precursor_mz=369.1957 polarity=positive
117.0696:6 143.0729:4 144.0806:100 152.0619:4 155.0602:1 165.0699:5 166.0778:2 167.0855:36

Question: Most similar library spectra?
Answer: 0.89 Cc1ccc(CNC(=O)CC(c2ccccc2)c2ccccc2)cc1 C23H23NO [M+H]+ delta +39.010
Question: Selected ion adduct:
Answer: [M+H]+
Question: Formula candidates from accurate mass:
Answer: C15H30F2N4S2 (+1.2 ppm), C25H24N2O (-1.2 ppm), C15H33N2O4PS (-3.9 ppm), C16H33ClN2O3S (-4.4 ppm), C19H29ClN2O3 (+4.8 ppm); 28 CHNOPSFCl formulas within 5 ppm
Question: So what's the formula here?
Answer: C25H24N2O
Question: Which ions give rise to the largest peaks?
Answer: 167.0855 C13H11+, 165.0699 C13H9+, 144.0806 C10H10N+, 143.0729 C10H9N+, 117.0696 C9H9+
Question: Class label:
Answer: Benzenoids > Benzene and substituted derivatives > Diphenylmethanes
Question: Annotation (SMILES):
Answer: O=C(CC(c1ccccc1)c1ccccc1)NCCc1c[nH]c2ccccc12
Question: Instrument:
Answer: Orbitrap ID-X
Question: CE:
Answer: 60% (normalized)
